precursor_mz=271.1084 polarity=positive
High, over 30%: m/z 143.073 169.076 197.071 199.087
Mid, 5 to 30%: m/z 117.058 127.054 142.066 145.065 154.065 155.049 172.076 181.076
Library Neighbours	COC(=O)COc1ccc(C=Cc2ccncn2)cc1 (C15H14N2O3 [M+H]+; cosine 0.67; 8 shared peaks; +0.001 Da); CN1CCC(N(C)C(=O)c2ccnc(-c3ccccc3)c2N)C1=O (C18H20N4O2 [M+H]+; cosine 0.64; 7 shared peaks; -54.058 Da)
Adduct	[M+H]+
Formula	C15H14N2O3
Precursor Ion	C15H15N2O3+
Rdbe	10
Smiles	CC(Oc1cccc(C=Cc2ccncn2)c1)C(=O)O
Instrument	Bruker timsTOF Pro 2
Collision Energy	40 eV
Ccs	172.6
